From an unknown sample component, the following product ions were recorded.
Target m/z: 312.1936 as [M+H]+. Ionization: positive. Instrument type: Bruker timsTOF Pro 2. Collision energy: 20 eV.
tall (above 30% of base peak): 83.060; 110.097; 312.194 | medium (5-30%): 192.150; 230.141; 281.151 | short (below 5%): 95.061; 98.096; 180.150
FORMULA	C16H21N7
SMILES	CN1CCCC(CNc2nccnc2C#N)C1c1cncn1C
NAME	3-({[(2R,3S)-1-methyl-2-(1-methyl-1H-imidazol-5-yl)piperidin-3-yl]methyl}amino)pyrazine-2-carbonitrile
